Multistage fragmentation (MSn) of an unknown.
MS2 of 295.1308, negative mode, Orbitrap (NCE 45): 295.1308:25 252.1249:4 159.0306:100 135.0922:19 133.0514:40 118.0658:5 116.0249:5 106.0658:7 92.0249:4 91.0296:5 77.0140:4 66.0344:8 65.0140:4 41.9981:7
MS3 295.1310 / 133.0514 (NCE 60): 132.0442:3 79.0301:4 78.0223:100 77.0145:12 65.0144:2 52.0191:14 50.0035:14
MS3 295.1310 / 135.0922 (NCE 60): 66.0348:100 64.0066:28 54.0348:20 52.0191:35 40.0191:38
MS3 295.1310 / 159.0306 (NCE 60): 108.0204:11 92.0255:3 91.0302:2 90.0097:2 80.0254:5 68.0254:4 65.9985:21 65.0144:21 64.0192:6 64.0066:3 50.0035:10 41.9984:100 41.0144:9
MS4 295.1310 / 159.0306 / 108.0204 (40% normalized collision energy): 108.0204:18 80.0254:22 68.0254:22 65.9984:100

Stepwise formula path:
C15H15N6O-, minus C9H10N2O gives C6H5N4-
C15H15N6O-, minus C7H4N4O gives C8H11N2-
C15H15N6O-, minus C8H12N2 gives C7H3N4O-, minus C3HN gives C4H2N3O-
{"adduct": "[M-H]-", "formula": "C15H16N6O", "smiles": "c1(C(=O)Nc2ccc3ncnn3c2)c2c(nn1C)CCCC2"}
